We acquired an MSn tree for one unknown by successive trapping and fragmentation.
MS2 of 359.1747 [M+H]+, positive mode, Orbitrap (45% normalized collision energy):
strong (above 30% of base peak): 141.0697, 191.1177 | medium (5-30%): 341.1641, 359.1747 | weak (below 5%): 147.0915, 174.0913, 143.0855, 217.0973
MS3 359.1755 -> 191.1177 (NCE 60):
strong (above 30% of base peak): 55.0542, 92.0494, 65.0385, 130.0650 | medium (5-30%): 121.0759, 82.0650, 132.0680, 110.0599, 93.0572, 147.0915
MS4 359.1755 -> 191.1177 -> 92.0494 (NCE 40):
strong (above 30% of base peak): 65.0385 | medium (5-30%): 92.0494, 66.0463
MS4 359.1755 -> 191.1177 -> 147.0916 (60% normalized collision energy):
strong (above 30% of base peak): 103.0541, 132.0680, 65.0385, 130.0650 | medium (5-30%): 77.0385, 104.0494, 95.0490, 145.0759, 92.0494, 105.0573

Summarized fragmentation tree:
C23H23N2O2+ -(C12H8O)-> C11H15N2O+ -(C5H9NO)-> C6H6N+
C23H23N2O2+ -(C12H8O)-> C11H15N2O+ -(C2H4O)-> C9H11N2+
Q: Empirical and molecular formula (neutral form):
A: C23H22N2O2
Q: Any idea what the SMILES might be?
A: O=C(Cc1cccc2ccccc12)Nc1cccc(N2CCCCC2=O)c1
